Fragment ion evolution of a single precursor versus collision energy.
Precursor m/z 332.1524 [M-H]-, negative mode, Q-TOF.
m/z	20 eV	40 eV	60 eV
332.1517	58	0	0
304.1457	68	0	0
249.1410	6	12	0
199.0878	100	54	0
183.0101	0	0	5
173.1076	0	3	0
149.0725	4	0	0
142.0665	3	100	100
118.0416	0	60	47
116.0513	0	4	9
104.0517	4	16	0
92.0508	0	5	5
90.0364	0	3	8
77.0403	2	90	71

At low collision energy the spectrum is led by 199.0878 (C12H11N2O-); at high energy, 142.0665 (C10H8N-) takes over.
Fragments: 199.0878 C12H11N2O-; 142.0665 C10H8N-; 118.0416 C6H4N3-
Formula: C19H19N5O
Smiles: O=C(Cn1nnc2ccccc21)NCCCc1c[nH]c2ccccc12
